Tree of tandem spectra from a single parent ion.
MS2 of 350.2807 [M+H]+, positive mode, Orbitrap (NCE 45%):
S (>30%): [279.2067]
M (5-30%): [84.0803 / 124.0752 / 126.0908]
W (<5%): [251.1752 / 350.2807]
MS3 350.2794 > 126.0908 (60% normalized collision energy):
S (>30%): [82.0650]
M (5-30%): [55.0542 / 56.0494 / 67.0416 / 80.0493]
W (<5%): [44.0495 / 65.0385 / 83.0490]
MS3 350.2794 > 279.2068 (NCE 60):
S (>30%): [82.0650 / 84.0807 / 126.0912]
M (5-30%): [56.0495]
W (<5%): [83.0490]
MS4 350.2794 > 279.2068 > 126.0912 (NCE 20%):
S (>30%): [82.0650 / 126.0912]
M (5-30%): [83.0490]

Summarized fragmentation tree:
C20H36N3O2+ -(C13H24N2O)-> C7H12NO+
C20H36N3O2+ -(C4H9N)-> C16H27N2O2+ -(C9H15NO)-> C7H12NO+
formula: C20H35N3O2
smiles: CC(=O)N1CCC(CC(=O)N2CCCCC2CCN2CCCC2)CC1
name: 2-(1-ACETYLPIPERIDIN-4-YL)-1-{2-[2-(PYRROLIDIN-1-YL)ETHYL]PIPERIDIN-1-YL}ETHAN-1-ONE
